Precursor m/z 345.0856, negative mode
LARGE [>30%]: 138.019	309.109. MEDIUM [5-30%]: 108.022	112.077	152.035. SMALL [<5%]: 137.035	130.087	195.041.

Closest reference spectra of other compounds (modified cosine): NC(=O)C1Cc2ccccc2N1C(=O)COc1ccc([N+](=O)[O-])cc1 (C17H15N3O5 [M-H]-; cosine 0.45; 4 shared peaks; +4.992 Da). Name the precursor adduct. [M+Cl]-. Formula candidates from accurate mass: C14H18N2O6 (-0.9 ppm), C23H15F (+1.4 ppm), C13H24FO3PS (-1.9 ppm), C10H15ClN10 (-2.5 ppm), C14H21ClF2O3 (+4.7 ppm); 21 CHNOPSFCl formulas within 5 ppm. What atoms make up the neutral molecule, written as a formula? C14H18N2O6. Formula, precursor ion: C14H18ClN2O6-. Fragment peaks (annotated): 309.109 C14H17N2O6-, 152.035 C7H6NO3-, 138.019 C6H4NO3-, 112.077 C6H10NO-. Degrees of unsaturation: 7. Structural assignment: c1(OCC(=O)NC(C)(C)CCC(=O)O)ccc([N+](=O)[O-])cc1. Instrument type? Orbitrap ID-X, MSn scans merged into one pseudo-MS2. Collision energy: stepped or merged NCE 15/20/40/60.
